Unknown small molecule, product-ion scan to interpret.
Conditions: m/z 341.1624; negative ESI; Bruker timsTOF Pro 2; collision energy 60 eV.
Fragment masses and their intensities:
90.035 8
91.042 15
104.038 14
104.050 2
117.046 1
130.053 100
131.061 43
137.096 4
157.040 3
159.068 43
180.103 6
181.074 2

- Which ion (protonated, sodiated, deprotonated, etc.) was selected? [M-H]-
- Which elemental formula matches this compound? C18H22N4O3
- Which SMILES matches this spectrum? c1cnnn1-c1cccc(NC(=O)CC2(C(=O)O)CCCCCC2)c1
